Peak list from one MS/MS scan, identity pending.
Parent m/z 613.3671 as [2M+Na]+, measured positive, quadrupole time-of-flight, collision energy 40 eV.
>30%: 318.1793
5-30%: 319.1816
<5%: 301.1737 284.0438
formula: C15H25N3O3
smiles: CCOC1CC(O)(CNC(=O)Cc2cnn(C)c2)C1(C)C
